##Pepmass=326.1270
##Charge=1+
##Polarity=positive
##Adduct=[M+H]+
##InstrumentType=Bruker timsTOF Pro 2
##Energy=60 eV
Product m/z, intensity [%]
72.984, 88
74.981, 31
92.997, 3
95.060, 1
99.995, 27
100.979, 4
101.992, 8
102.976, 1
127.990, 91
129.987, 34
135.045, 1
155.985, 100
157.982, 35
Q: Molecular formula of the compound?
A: C15H20ClN3O3
Q: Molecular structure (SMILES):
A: CCOc1ncc(C(=O)N2CCN3CCOCC3C2)cc1Cl
